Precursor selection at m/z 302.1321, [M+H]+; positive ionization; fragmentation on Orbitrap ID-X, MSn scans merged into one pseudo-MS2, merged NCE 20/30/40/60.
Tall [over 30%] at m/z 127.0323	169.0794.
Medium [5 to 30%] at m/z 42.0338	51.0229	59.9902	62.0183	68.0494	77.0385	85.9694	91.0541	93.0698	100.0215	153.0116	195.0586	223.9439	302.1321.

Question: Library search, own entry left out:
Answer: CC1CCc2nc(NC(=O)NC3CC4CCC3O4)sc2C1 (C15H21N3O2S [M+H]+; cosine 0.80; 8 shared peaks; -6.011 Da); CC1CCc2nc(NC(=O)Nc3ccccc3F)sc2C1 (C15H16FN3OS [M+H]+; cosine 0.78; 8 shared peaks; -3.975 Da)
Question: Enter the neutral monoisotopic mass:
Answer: 301.1249
Question: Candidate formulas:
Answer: C16H19N3OS (-0.2 ppm), C14H21FNO3P (+1.7 ppm), C11H19F4N3S (+4.1 ppm), C9H16FN9S (+4.9 ppm); 15 CHNOPSFCl formulas within 5 ppm
Question: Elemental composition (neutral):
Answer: C16H19N3OS
Question: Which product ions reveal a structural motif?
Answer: 77.0385 = phenyl
Question: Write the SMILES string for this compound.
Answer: c1(NC(=O)Nc2nc3c(s2)CC(C)CC3)ccc(C)cc1
